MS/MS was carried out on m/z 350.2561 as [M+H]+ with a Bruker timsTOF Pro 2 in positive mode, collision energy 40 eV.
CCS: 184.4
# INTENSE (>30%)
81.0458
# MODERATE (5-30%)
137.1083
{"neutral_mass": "349.2478", "candidate_formulas": "C18H31N5O2 (+3.0 ppm), C15H35N5O2S (-6.7 ppm), C23H31N3 (-8.5 ppm); 10 CHNOPSFCl formulas within 10 ppm", "formula": "C18H31N5O2", "groups": "amide; methoxy; secondary amine; tertiary amine; piperazine; pyrrolidine; pyrazole", "smiles": "C1NC(C(=O)N2CCN(Cc3cnn(C(C)(C)C)c3)CC2)CC1OC"}
